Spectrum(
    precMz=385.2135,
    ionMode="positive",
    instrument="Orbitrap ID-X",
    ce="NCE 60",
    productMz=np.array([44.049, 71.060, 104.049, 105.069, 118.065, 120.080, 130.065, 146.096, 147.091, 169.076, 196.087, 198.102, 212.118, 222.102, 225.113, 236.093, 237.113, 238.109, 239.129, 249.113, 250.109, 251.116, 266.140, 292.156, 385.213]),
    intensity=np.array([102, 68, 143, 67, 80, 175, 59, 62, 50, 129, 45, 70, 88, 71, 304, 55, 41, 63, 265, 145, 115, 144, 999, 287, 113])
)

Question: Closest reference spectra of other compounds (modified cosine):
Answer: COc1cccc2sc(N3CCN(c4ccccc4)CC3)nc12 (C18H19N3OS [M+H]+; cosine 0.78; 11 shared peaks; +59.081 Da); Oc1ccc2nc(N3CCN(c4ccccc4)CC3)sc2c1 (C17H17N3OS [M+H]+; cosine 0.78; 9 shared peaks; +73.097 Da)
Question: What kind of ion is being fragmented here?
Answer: [M+H]+
Question: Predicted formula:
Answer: C23H24N6
Question: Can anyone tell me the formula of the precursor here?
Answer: C23H25N6+
Question: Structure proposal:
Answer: c1nc(N2CCN(c3ccccc3)CC2)c2cnn(-c3cc(C)ccc3C)c2n1
